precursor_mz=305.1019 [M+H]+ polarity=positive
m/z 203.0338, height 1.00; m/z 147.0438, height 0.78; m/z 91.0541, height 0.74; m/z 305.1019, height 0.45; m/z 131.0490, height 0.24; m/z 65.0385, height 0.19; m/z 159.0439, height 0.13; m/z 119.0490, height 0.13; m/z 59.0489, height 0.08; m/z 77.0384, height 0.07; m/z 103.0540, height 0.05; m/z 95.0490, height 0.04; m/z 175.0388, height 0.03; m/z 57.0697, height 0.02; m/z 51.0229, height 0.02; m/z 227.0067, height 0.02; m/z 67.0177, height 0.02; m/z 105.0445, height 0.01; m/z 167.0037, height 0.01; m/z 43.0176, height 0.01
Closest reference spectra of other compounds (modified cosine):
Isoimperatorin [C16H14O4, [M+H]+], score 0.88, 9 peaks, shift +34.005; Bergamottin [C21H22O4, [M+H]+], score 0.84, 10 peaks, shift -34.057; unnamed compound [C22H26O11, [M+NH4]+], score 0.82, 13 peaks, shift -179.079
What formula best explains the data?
C16H16O6
Top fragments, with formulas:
203.0338 C11H7O4+; 159.0439 C10H7O2+; 77.0384 C6H5+; 65.0385 C5H5+; 59.0489 C3H7O+
Chemical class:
Coumarins and derivatives
NPClassifier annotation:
Shikimates and Phenylpropanoids > Coumarins
Functional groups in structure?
alcohol; benzene ring; furan
Proposed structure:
CC(C)(O)C(O)COc1c2ccoc2cc2oc(=O)ccc12
Proposed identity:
Oxypeucedanin
Which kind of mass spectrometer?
Orbitrap ID-X, MSn scans merged into one pseudo-MS2
Which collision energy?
stepped or merged NCE 20/30/40/60
